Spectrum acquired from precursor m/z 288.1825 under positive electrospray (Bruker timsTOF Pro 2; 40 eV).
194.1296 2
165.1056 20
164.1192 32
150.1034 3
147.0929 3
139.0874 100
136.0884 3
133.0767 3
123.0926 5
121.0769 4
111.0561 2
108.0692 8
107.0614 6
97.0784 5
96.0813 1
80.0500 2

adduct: [M+H]+
formula: C15H21N5O
fragments: 164.1192 C9H14N3+, 139.0874 C7H11N2O+, 108.0692 C6H8N2+
smiles: Cc1cnc(CN2CCCC(c3nnc(C)o3)C2C)nc1
name: 5-methyl-2-{[(2S,3S)-2-methyl-3-(5-methyl-1,3,4-oxadiazol-2-yl)piperidin-1-yl]methyl}pyrimidine
